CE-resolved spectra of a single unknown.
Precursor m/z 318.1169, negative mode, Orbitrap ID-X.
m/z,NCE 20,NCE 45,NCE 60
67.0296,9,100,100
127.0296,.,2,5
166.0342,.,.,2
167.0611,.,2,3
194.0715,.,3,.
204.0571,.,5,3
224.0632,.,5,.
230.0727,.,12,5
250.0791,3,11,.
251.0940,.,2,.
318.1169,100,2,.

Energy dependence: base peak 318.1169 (C15H14F2N5O-) at low CE -> 67.0296 (C3H3N2-) at high CE.
Adduct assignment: [M-H]-. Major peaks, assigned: 67.0296 C3H3N2-. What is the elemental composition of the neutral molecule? C15H15F2N5O. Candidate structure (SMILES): CN(CCn1cccn1)C(=O)c1cccc2[nH]c(C(F)F)nc12.
